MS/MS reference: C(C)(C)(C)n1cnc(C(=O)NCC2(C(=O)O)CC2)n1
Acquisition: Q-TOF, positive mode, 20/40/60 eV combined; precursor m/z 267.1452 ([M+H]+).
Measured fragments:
193.0726:999[C8H9N4O2+] 96.0197:457[C3H2N3O+] 211.0830:213[C8H11N4O3+] 99.0445:193[C5H7O2+] 125.0461:164[C4H5N4O+] 81.0339:49[C5H5O+] 95.0356:30[C3H3N4+] 69.0088:21
Ion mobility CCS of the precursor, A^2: 165.5
